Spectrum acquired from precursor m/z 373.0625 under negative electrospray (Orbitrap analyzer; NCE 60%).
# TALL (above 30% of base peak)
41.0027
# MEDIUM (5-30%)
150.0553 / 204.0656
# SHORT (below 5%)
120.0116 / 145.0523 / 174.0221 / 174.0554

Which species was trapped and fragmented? [M+Cl]-
Which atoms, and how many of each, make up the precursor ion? C15H18ClN2O5S-
Which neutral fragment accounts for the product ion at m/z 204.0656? C4H8ClNO2S
Deduce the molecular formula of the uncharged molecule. C15H18N2O5S
Report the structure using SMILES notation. COC(=O)c1ccc(NC(=O)C2CN(S(=O)(=O)C3CC3)C2)cc1
